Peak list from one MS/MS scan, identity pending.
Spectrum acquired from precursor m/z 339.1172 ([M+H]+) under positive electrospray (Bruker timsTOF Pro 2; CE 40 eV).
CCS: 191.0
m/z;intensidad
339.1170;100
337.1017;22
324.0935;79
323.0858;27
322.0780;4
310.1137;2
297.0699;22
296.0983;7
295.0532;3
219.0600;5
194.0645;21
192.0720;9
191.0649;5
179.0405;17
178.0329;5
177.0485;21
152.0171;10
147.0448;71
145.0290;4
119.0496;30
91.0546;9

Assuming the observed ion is [M+H]+, M is 339.1172 - 1.0073 = 338.1099 Da.
Searched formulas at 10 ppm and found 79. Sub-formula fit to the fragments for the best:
C10H20FN6O2PS +2.7 ppm, 99%
C19H18N2O2S +3.0 ppm, 100%
C11H14N8O5 +3.6 ppm, 97%
C9H16F2N8O2S +4.2 ppm, 98%
On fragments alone C19H18N2O2S and C10H20FN6O2PS are a draw. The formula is C19H18N2O2S (+3.0 ppm, RDBE 12).
Breaking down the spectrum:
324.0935 C18H16N2O2S+, loss of a methyl radical (CH3)
323.0858 C18H15N2O2S+, loss of CH4
297.0699 C16H13N2O2S+, loss of propene (C3H6)
147.0448 C9H7O2+, loss of C10H12N2S
119.0496 C8H7O+, loss of C11H12N2OS
Structure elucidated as CC(C)c1nc2ccc(NC(=O)c3ccc4c(c3)COC4)cc2s1; its formula is C19H18N2O2S.
